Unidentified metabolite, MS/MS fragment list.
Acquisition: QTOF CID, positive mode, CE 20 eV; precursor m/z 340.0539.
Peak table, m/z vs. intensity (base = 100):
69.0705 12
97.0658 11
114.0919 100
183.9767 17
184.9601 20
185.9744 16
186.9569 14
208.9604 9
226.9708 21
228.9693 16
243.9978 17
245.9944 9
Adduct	[M+H]+
Fragments	243.9978 C9H11BrNO2+; 226.9708 C9H8BrO2+; 208.9604 C9H6BrO+; 183.9767 C7H7BrN+; 114.0919 C6H12NO+; 97.0658 C6H9O+; 69.0705 C5H9+
Formula	C15H18BrNO3
Smiles	OC(=O)CC(NC(=O)C1CC(C)C1)c1ccc(Br)cc1
